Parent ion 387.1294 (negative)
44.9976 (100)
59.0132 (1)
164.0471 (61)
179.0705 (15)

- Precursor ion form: [M+HCOO]-
- Neutral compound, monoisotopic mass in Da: 342.1315
- Possible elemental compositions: C11H27N4O2PS2 (-0.3 ppm), C16H22O8 (-0.8 ppm), C10H23FN6O2S2 (+1.2 ppm), C13H28ClN2O2PS (+4.2 ppm); 37 CHNOPSFCl formulas within 5 ppm
- Chemical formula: C16H22O8
- Note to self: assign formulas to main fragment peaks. 179.0705 C10H11O3-, 44.9976 CHO2-
- Total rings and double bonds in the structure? 6
- Suggested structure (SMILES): CCC(=O)c1ccc(OC2OC(CO)C(O)C(O)C2O)c(OC)c1
- Name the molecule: Praeroside
- Instrument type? Orbitrap ID-X
- CE: 60% (normalized)
